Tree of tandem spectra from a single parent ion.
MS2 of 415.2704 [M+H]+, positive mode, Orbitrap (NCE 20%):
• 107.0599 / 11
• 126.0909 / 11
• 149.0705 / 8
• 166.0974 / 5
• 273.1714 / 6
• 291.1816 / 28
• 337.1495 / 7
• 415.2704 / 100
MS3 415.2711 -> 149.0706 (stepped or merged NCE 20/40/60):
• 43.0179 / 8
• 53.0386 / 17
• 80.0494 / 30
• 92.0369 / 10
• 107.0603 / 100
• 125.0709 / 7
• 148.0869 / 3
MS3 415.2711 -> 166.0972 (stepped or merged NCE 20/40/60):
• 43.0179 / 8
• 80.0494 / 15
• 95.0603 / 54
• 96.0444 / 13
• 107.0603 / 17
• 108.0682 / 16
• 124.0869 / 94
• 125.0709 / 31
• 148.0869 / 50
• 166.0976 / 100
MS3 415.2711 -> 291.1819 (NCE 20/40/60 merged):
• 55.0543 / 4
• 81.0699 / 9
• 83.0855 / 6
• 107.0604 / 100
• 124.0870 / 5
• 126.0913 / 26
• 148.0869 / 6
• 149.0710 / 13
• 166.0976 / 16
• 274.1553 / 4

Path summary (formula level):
C23H35N4O3+ -(C15H26N2O2)-> C8H9N2O+
C23H35N4O3+ -(C15H23NO2)-> C8H12N3O+
C23H35N4O3+ -(C8H12O)-> C15H23N4O2+
formula: C23H34N4O3
smiles: CC(=O)Nc1ccc(CNC(=O)C2CCC(NC(=O)CC3CCCCC3)CC2)cn1
